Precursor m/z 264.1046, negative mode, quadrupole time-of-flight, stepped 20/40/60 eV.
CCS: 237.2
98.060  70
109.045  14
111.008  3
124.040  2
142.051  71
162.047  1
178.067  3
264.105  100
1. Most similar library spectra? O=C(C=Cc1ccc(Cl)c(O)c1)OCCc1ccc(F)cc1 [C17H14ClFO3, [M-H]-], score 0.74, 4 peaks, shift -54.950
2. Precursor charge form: [M-H]-
3. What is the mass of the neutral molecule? 265.1114
4. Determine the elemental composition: C14H16FNO3
5. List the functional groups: carboxylic acid, amide, benzene ring, aryl fluoride
6. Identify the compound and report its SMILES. CN(CCc1ccc(F)cc1)C(=O)C1CC1C(=O)O
